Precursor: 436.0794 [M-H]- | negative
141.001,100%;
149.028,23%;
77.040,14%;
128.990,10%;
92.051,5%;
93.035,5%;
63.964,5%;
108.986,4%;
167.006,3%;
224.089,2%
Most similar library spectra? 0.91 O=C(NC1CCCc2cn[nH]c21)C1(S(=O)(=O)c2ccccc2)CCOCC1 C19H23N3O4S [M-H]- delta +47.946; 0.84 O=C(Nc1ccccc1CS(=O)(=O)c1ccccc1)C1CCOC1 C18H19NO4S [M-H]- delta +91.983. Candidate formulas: C21H21ClFNO4S (+0.7 ppm), C9H21ClF4N5O6P (+2.9 ppm), C15H16N7O7P (+4.1 ppm), C13H17ClF5N5O4 (-5.1 ppm), C16H24NO9PS (-9.8 ppm); 278 CHNOPSFCl formulas within 10 ppm. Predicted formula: C21H21ClFNO4S. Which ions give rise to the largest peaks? 167.006 C9H5ClF-, 149.028 C5H9O3S-, 141.001 C6H5O2S-, 128.990 C6H3ClF-, 108.986 C6H2Cl-, 93.035 C6H5O-, 77.040 C6H5-, 63.964 O2S-. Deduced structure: c1ccccc1S(=O)(=O)C1(C(=O)NC2CC2c2ccc(Cl)c(F)c2)CCOCC1. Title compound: 4-(benzenesulfonyl)-N-[(1R,2S)-2-(4-chloro-3-fluorophenyl)cyclopropyl]oxane-4-carboxamide. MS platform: Bruker timsTOF Pro 2. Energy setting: 60 eV. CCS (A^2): 197.4.
